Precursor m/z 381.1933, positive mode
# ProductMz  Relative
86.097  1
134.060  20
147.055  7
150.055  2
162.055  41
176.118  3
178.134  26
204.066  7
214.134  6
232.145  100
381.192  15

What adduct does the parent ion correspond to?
[M+H]+
Formula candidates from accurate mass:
C21H24N4O3 (+3.1 ppm), C11H22F2N10O3 (+4.2 ppm), C18H26ClFN6 (-8.2 ppm); 63 CHNOPSFCl formulas within 10 ppm
Deduce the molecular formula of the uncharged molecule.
C21H24N4O3
Detected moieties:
amide; lactam; benzene ring; pyridine; piperidine
Molecular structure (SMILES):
O=C(CCN1C(=O)COc2ccccc21)Nc1cnccc1N1CCCCC1
Any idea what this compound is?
3-(3-oxo-3,4-dihydro-2H-1,4-benzoxazin-4-yl)-N-[4-(piperidin-1-yl)pyridin-3-yl]propanamide
Instrument:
Bruker timsTOF Pro 2
CE:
40 eV
CCS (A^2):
190.6
